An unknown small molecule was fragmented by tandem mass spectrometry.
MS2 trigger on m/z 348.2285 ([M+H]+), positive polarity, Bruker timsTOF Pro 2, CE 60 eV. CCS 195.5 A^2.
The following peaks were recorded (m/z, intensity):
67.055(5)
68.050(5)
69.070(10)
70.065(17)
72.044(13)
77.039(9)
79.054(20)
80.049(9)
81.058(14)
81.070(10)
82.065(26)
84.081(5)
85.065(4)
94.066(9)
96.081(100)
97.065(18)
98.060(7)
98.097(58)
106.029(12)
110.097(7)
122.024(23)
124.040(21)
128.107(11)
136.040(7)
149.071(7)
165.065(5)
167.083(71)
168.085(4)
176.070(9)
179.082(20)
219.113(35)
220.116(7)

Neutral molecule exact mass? 347.2209. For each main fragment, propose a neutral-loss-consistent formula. 167.083 C8H11N2O2+, 98.097 C6H12N+, 96.081 C6H10N+. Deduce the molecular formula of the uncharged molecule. C19H29N3O3. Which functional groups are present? amide; tertiary amine; pyridine; piperidine. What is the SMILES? CN(C)C(=O)c1ccc(OC2CCN(CC3CCOC3C)CC2)nc1.
